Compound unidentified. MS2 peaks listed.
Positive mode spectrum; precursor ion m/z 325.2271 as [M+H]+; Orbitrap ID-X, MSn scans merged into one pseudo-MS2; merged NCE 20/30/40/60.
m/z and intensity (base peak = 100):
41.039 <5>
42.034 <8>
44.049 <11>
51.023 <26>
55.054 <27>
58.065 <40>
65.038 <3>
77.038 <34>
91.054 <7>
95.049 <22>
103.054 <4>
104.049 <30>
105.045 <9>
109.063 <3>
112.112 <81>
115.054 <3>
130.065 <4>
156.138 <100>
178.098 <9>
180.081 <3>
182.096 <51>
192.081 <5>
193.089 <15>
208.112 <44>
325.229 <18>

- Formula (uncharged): C21H28N2O
- Give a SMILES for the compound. OC(CN1CCCCCC1)CN(c1ccccc1)c1ccccc1
